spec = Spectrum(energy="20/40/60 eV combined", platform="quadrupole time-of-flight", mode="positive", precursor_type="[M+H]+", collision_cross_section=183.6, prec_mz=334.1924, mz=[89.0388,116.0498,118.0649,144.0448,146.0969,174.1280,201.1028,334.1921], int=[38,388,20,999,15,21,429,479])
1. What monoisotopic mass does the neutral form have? 333.1841
2. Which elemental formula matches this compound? C21H23N3O
3. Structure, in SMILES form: O=C(NCCCN1CCc2ccccc2C1)c1ccc2cc[nH]c2c1
4. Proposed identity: N-[3-(1,2,3,4-tetrahydroisoquinolin-2-yl)propyl]-1H-indole-6-carboxamide
